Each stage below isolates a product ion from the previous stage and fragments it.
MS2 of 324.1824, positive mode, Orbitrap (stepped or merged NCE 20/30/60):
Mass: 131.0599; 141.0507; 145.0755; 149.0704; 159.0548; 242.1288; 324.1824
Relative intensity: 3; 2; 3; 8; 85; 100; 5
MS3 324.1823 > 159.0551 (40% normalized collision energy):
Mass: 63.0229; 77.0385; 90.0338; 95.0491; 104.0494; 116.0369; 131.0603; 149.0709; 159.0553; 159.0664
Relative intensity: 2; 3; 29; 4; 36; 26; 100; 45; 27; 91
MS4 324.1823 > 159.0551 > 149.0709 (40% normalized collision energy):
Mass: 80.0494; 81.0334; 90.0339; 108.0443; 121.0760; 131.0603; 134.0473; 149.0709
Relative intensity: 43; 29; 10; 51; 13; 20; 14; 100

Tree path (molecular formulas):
C18H22N5O+ -(C9H15N3)-> C9H7N2O+
Adduct: [M+H]+
Formula: C18H21N5O
Smiles: n1cn(C)c2ccc(C(=O)N3CCCC3Cn3ccnc3C)cc12
